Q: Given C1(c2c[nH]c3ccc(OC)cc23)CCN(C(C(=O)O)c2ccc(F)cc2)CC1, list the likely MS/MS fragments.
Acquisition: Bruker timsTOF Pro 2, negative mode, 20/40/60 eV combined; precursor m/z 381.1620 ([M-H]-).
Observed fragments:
|ProductMz|Int.|Annotation|
|-----|-----|-----|
|157.0524|0.04|C10H7NO-|
|158.0618|0.06||
|186.1026|0.02||
|317.1667|0.20||
|322.1486|0.36||
|337.1729|1.00|C21H22FN2O-|
|381.1626|0.04|C22H22FN2O3-|
